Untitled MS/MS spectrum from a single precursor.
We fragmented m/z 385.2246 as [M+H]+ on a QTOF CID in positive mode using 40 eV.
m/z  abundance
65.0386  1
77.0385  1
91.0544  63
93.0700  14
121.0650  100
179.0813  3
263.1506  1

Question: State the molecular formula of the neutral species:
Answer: C21H28N4O3
Question: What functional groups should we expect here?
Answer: amide, methoxy, tertiary amine, benzene ring, piperazine, pyrazole
Question: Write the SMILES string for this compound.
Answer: COc1ccccc1CN1CCN(C(=O)c2n[nH]c3c2CC(C)OC3C)CC1
